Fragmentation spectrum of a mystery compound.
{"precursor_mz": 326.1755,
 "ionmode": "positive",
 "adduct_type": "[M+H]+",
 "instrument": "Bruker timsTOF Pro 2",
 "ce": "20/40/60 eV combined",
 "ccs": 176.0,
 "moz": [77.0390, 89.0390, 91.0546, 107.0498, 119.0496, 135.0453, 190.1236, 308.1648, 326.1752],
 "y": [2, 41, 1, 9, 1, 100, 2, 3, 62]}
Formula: C20H23NO3
Groups: amide; alcohol; methoxy; benzene ring
Smiles: COc1ccc2c(c1)C(C)CN(C(=O)c1cccc(CO)c1)CC2
